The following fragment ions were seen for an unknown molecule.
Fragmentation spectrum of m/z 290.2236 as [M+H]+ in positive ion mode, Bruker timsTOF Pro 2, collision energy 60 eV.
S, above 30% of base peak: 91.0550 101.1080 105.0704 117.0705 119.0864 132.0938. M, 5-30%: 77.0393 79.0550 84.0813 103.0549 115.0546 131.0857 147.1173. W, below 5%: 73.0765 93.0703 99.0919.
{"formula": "C17H27N3O", "groups": "tertiary amine; urea; benzene ring", "smiles": "CC(C)c1ccc(C(C)N2CCCN(C(N)=O)CC2)cc1"}
